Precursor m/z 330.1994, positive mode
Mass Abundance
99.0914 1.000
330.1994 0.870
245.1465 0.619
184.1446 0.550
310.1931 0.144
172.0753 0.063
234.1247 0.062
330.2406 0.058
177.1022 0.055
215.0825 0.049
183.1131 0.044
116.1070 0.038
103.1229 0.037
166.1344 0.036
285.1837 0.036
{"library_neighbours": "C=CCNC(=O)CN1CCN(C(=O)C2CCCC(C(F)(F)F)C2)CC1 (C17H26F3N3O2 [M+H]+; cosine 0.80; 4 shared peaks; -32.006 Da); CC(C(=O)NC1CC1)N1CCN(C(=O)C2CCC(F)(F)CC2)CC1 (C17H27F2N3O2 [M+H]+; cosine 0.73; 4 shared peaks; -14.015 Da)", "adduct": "[M+H]+", "candidate_formulas": "C13H26F3N3O3 (-1.5 ppm), C16H25F2N3O2 (+1.9 ppm), C14H30F2NO3P (-3.1 ppm); 13 CHNOPSFCl formulas within 5 ppm", "formula": "C16H25F2N3O2", "fragments": "310.1931 C16H25FN3O2+, 245.1465 C12H19F2N2O+, 234.1247 C12H16N3O2+, 184.1446 C9H18N3O+, 183.1131 C9H15N2O2+, 177.1022 C10H13N2O+, 166.1344 C9H16N3+, 99.0914 C5H11N2+", "groups": "amide; tertiary amine; piperazine", "smiles": "C1C(C(=O)N2CCN(CC(=O)NC3CC3)CC2)CCCC1(F)F", "instrument": "Orbitrap ID-X", "collision_energy": "NCE 20%"}
